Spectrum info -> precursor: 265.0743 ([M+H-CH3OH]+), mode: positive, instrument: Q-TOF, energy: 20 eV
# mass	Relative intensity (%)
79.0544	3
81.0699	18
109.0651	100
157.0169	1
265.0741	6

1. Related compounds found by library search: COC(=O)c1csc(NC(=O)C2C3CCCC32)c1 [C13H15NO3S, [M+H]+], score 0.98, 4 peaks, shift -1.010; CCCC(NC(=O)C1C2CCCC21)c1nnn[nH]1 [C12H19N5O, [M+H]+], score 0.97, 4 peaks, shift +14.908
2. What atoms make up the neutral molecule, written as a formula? C14H17ClN2O3
3. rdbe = 7
4. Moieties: ester, amide, methoxy, pyridine, aryl chloride
5. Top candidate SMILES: COC(=O)C1CCCCC1NC(=O)c1ccc(Cl)cn1
